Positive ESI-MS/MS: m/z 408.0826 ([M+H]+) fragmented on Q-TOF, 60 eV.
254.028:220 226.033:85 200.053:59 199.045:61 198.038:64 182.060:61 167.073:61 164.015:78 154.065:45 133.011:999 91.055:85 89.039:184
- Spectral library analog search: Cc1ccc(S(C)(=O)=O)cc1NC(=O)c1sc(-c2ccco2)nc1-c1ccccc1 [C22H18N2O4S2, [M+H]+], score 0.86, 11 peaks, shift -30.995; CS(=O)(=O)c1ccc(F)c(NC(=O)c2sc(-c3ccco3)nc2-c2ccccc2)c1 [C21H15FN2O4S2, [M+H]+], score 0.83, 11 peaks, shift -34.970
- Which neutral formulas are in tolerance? C13H19ClFN7OS2 (-2.9 ppm), C21H14FN3O3S (+3.3 ppm), C21H9N7O3 (-3.3 ppm), C18H18NO8P (-4.1 ppm); 207 CHNOPSFCl formulas within 10 ppm
- Determine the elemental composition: C21H14FN3O3S
- Parent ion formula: C21H15FN3O3S+
- Major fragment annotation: 200.053 C12H10NS+, 199.045 C12H9NS+, 198.038 C12H8NS+, 164.015 C8H3FNO2+
- What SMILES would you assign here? NC(=O)c1cc(NC(=O)c2sc(-c3ccco3)nc2-c2ccccc2)ccc1F
